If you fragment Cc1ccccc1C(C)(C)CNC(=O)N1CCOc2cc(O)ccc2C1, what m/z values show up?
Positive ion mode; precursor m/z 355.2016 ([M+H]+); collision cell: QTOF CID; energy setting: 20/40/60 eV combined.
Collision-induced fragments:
**over 30%** 166.087 [C9H12NO2+] 355.202 [C21H27N2O3+]
**5 to 30%** 121.066 [C8H9O+] 123.045 [C7H7O2+] 137.061 [C8H9O2+] 149.061 [C9H9O2+] 233.165 [C14H21N2O+]
**up to 5%** 105.070 [C8H9+]
CCS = 178.4
